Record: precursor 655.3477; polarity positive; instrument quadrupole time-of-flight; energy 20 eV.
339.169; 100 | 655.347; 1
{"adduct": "[2M+Na]+", "neutral_mass": "316.1787", "formula": "C18H24N2O3"}
